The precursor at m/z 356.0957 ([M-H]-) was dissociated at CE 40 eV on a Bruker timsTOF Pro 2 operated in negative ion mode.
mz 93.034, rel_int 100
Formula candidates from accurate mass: C19H19NO4S (-1.4 ppm), C17H13F2N5O2 (-2.1 ppm), C9H15ClF3N9O (-2.9 ppm), C13H25FNO3PS2 (+9.0 ppm), C11H21ClF5N3S (-9.8 ppm); 98 CHNOPSFCl formulas within 10 ppm
MolecularFormula: C19H19NO4S
What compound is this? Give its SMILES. COc1ccc(S(=O)(=O)NCCOc2ccccc2)c2ccccc12
